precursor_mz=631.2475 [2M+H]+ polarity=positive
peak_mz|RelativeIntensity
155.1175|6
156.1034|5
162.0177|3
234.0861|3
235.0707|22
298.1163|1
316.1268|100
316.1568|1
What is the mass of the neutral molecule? 315.1195. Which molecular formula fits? C14H16F3N3O2. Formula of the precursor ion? C28H33F6N6O4+. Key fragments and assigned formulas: 316.1268 C14H17F3N3O2+; 155.1175 C8H15N2O+. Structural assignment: O=C(NC1CN(C(=O)c2c[nH]c(C(F)(F)F)c2)C1)C1CCC1. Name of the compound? N-{1-[5-(trifluoromethyl)-1H-pyrrole-3-carbonyl]azetidin-3-yl}cyclobutanecarboxamide. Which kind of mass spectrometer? Bruker timsTOF Pro 2. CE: 40 eV. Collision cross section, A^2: 231.6.
